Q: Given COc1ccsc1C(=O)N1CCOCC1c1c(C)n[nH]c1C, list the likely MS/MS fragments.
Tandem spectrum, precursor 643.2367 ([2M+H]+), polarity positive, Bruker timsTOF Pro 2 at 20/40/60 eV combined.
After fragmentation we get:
322.1219 100 C15H20N3O3S+
226.0539 18 C10H12NO3S+
184.0436 30 C8H10NO2S+
141.0011 67 C6H5O2S+
CCS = 242.7
